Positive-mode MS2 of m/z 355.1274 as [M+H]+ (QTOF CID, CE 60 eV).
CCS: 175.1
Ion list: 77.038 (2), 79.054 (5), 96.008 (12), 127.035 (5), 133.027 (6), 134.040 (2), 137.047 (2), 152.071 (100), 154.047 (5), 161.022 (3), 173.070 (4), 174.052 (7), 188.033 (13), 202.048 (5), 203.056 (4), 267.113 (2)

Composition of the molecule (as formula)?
C17H17F3N2O3
Give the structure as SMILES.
CC(C)(C)c1cc(C(=O)N2CCOc3ccc(C(F)(F)F)cc32)no1
